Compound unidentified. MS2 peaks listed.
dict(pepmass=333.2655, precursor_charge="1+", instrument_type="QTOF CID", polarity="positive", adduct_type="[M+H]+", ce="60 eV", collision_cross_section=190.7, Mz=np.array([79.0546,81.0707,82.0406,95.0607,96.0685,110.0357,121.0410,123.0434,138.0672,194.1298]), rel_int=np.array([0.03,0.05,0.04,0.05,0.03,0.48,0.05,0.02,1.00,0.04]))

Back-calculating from [M+H]+, 333.2655 - 1.0073 yields a neutral mass of 332.2582 Da.
Accurate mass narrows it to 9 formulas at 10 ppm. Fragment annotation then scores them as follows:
C16H33FN4O2 -1.6 ppm, 4%
C19H32N4O +1.8 ppm, 100%
C17H37N2O2P -3.1 ppm, 4%
C12H29FN10 +6.5 ppm, 13%
C16H36N4OS -8.3 ppm, 4%
The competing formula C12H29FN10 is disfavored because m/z 138.0672, explained by C19H32N4O as C6H8N3O+, is not a subformula ion of it.
Scoring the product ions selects C19H32N4O (mass error +1.8 ppm, RDBE 6).
Taking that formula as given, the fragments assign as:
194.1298 C10H16N3O+, loss of C9H17N
138.0672 C6H8N3O+, loss of C13H25N
121.0410 C6H5N2O+, loss of C13H28N2
95.0607 C5H7N2+, loss of C14H26N2O
81.0707 C6H9+, loss of C13H24N4O
Fragment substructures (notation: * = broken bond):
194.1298 *C(=O)Nc1cnn(CC(C)C)c1CC
138.0672 *C(=O)Nc1cnn(*)c1CC
95.0607 *c1cnn(*)c1CC
81.0707 *C(C)C1(*)CCC1
Final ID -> C(C)c1c(NC(=O)N2CCC(C)C3(CCC3)C2)cnn1CC(C)C | C19H32N4O
